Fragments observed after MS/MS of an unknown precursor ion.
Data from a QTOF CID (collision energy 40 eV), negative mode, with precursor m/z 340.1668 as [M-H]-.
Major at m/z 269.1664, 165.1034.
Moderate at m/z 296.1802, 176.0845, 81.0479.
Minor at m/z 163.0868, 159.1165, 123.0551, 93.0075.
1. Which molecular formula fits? C19H23N3O3
2. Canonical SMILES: Cn1cc(C(=O)N2CCC(C(CC(=O)O)c3ccccc3)CC2)cn1
3. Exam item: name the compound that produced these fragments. 3-[1-(1-methyl-1H-pyrazole-4-carbonyl)piperidin-4-yl]-3-phenylpropanoic acid
